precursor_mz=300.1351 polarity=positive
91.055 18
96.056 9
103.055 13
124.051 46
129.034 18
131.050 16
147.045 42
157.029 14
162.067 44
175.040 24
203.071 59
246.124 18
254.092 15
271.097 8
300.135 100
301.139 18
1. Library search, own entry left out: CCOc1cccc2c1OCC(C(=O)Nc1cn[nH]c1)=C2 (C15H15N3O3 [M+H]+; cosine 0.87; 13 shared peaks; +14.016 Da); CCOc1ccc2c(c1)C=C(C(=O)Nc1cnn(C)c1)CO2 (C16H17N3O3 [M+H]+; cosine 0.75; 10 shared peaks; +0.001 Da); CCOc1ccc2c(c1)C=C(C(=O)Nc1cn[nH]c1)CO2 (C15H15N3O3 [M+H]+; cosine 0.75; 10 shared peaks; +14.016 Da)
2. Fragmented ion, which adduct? [M+H]+
3. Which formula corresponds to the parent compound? C16H17N3O3
4. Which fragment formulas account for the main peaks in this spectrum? 203.071 C12H11O3+; 162.067 C8H8N3O+; 124.051 C5H6N3O+
5. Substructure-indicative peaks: 91.055 = benzyl/tropylium
6. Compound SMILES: Cn1cc(NC(=O)C2=Cc3cccc(OCC)c3OC2)cn1
7. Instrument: Bruker timsTOF Pro 2
8. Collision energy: 20/40/60 eV combined
9. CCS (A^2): 182.8
